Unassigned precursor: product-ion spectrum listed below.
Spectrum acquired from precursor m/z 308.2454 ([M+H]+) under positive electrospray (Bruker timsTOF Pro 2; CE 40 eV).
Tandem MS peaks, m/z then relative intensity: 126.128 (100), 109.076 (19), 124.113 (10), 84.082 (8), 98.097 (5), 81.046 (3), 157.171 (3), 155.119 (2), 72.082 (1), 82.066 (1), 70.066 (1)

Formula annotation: C16H29N5O. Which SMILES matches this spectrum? CCCN1CCC(N(C)C(=O)NCc2ccn(CC)n2)CC1. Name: 3-[(1-ethyl-1H-pyrazol-3-yl)methyl]-1-methyl-1-(1-propylpiperidin-4-yl)urea.
